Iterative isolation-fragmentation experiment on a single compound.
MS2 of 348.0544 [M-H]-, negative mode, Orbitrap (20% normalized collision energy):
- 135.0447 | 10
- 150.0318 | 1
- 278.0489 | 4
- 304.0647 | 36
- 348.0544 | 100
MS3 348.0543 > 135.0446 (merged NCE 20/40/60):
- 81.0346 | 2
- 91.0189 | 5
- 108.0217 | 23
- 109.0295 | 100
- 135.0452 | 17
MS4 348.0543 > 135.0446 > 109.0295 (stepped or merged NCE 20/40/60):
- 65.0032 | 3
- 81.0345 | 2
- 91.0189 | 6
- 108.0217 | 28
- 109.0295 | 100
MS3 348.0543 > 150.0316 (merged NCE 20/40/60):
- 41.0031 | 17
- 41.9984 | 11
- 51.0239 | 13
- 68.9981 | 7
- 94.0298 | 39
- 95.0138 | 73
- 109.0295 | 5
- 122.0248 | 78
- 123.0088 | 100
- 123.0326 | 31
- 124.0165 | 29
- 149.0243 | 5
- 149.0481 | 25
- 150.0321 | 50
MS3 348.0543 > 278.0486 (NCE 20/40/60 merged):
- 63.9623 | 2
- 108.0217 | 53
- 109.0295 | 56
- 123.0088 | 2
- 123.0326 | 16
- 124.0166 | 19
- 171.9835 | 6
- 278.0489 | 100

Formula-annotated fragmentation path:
C16H14NO6S- -(C8H7NO4S)-> C8H7O2- -(C2H2)-> C6H5O2-
C16H14NO6S- -(C3H2O2)-> C13H12NO4S-
Formula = C16H15NO6S
Smiles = O=C(O)c1ccc(CNS(=O)(=O)c2ccc3c(c2)OCCO3)cc1
